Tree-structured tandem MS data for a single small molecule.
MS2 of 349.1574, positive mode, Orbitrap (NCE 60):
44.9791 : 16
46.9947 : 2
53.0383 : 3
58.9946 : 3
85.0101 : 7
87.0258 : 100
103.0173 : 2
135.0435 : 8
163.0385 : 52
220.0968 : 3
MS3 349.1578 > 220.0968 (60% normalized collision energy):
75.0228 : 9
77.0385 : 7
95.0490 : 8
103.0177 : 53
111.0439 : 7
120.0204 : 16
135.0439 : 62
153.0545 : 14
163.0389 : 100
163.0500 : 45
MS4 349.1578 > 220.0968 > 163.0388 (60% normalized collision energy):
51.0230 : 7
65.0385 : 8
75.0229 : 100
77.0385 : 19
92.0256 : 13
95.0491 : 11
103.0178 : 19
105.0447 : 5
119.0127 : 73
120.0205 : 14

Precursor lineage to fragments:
C18H25N2O3S+ -(C6H11NS)-> C12H14NO3+ -(C3H7N)-> C9H7O3+
Determine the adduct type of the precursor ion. [M+H]+
What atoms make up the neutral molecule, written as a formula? C18H24N2O3S
Annotated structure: COC(=O)c1ccc(C(=O)N2CCCN(C3CCSC3)CC2)cc1
